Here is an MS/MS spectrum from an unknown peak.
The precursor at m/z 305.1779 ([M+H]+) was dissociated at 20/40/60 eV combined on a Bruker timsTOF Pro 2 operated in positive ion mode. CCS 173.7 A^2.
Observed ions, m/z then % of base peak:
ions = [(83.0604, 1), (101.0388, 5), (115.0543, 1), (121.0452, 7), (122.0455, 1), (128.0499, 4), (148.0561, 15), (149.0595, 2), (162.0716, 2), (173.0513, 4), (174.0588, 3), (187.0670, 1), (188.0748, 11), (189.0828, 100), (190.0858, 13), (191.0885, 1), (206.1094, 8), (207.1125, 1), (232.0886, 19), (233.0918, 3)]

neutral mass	304.1699
fragments	232.0886 C12H11FN3O+, 206.1094 C11H13FN3+, 189.0828 C11H10FN2+, 188.0748 C11H9FN2+, 173.0513 C10H6FN2+
formula	C16H21FN4O
rdbe	8
groups	urea, benzene ring, imidazole, aryl fluoride
smiles	CC(C)CNC(=O)NC(c1cccc(F)c1)c1nccn1C
